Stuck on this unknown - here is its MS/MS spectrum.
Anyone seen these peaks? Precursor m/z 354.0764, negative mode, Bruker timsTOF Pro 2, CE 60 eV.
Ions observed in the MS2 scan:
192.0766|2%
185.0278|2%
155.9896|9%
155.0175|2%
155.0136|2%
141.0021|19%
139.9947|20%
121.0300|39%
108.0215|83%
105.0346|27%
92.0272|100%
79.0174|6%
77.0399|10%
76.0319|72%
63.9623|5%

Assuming [M-H]-, what neutral mass results? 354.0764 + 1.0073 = 355.0837 Da.
Mass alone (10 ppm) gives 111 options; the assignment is C14H17N3O6S, error -0.4 ppm, RDBE 8.
Product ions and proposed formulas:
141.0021 C6H5O2S-, loss of C8H11N3O4
121.0300 C7H5O2-, loss of C7H11N3O4S
108.0215 C4H2N3O-, loss of C10H14O5S
105.0346 C7H5O-, loss of C7H11N3O5S
76.0319 C6H4-, loss of C8H12N3O6S
Structural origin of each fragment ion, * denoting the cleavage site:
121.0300 *c1ccc(*)c(C(=O)O)c1
These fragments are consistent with 2-ethoxy-5-[(3-methoxy-1-methyl-1H-pyrazol-4-yl)sulfamoyl]benzoic acid, C14H17N3O6S (CCOc1ccc(S(=O)(=O)Nc2cn(C)nc2OC)cc1C(=O)O).
